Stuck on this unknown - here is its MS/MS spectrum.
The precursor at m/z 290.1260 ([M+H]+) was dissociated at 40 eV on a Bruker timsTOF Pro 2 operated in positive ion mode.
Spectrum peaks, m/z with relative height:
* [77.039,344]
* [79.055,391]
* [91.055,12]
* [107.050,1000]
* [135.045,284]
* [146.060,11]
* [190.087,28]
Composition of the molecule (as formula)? C13H15N5O3
SMILES: O=C(c1ccoc1C1CC1)N1CCOC(c2nnn[nH]2)C1
